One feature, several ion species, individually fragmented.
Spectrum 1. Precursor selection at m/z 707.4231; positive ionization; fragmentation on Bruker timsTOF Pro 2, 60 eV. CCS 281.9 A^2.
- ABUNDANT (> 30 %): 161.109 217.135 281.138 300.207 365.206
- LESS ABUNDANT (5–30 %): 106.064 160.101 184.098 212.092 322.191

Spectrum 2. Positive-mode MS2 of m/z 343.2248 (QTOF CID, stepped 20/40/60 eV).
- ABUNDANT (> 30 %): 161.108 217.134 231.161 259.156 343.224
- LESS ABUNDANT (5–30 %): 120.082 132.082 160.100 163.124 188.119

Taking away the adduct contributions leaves 342.2169 from 707.4231 as [2M+Na]+, 342.2175 from 343.2248 as [M+H]+.
MolecularFormula:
C18H26N6O
Fragment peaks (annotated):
from the [M+H]+ precursor, 217.134 C13H17N2O+; 161.108 C10H13N2+; 160.100 C10H12N2+; 132.082 C9H10N+; 120.082 C8H10N+
What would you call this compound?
2-(5-tert-butyl-1H-1,2,3,4-tetrazol-1-yl)-1-(4-phenylpiperazin-1-yl)propan-1-one
Translate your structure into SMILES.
CC(C(=O)N1CCN(c2ccccc2)CC1)n1nnnc1C(C)(C)C
